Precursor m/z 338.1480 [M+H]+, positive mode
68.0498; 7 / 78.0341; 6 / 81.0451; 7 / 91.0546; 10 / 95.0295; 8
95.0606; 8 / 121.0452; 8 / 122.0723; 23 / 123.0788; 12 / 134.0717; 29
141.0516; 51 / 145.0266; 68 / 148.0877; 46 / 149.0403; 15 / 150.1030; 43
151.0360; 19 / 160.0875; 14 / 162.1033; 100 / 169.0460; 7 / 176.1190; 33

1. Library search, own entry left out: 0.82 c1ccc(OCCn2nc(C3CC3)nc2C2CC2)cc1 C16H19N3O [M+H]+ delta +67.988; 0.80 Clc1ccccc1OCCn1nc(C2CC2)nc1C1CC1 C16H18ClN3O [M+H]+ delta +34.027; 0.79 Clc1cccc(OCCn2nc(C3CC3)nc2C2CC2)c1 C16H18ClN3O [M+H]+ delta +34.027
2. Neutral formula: C17H18F3N3O
3. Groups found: benzene ring, trifluoromethyl
4. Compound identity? 3,5-dicyclopropyl-1-{2-[4-(trifluoromethyl)phenoxy]ethyl}-1H-1,2,4-triazole
5. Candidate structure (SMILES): FC(F)(F)c1ccc(OCCn2nc(C3CC3)nc2C2CC2)cc1
6. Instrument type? Bruker timsTOF Pro 2
7. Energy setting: 60 eV
8. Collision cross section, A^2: 179.0
